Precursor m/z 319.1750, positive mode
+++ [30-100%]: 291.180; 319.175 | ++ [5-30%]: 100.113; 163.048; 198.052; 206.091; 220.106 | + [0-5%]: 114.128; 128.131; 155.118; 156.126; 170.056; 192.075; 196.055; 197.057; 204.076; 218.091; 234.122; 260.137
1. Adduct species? [M+H]+
2. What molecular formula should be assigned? C14H21F3N4O
3. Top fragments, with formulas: 291.180 C13H22F3N4+, 220.106 C9H13F3N3+, 206.091 C8H11F3N3+, 192.075 C7H9F3N3+, 163.048 C6H6F3N2+, 128.131 C7H16N2+, 114.128 C7H16N+, 100.113 C6H14N+
4. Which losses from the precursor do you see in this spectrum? CO (carbon monoxide) to 291.180
5. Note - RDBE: 5
6. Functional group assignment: lactam; tertiary amine; piperazine; pyrazole; trifluoromethyl
7. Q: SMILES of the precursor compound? CC(C)CN1CCN(Cc2ccn(CC(F)(F)F)n2)CC1=O
8. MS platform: Bruker timsTOF Pro 2
9. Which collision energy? 20 eV
10. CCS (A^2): 172.9
